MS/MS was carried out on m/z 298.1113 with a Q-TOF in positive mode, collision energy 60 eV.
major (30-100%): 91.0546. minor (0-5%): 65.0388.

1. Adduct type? [M+H]+
2. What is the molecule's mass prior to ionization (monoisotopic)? 297.1035
3. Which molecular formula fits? C14H19NO4S
4. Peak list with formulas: 91.0546 C7H7+; 65.0388 C5H5+
5. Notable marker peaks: 91.0546 = benzyl/tropylium
6. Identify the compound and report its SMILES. CC1(C(=O)O)CN(S(=O)(=O)CC(C)c2ccccc2)C1
